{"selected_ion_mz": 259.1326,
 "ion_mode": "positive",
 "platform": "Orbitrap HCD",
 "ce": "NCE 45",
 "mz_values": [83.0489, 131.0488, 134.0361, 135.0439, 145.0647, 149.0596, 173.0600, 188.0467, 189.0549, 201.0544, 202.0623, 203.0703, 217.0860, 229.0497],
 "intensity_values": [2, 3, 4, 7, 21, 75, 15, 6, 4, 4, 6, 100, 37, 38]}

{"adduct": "[M+H]+", "formula": "C16H18O3", "class": "Organoheterocyclic compounds > Benzopyrans > 1-benzopyrans", "smiles": "C=CC(C)(C)c1c(OC)oc2cccc(C)c2c1=O"}
